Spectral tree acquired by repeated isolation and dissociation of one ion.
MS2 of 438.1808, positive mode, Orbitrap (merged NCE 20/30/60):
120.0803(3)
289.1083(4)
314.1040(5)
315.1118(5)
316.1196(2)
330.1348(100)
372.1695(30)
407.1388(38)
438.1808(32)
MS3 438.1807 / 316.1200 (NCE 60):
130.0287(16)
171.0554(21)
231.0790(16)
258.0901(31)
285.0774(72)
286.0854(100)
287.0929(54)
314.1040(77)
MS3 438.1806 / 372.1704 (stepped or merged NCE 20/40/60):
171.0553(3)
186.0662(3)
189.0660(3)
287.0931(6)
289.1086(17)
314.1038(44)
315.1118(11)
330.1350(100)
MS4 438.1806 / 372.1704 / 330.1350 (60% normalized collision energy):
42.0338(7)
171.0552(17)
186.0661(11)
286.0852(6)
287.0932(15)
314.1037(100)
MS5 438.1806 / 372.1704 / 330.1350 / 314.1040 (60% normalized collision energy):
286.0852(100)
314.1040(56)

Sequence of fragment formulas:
C22H25ClN7O+, minus C4H11ClN2 gives C18H14N5O+
- What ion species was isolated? [M+H]+
- Best-fit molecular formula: C22H24ClN7O
- Any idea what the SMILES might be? CNC(=O)c1ccccc1Nc1nc(Nc2ccc(N3CCNCC3)cc2)ncc1Cl
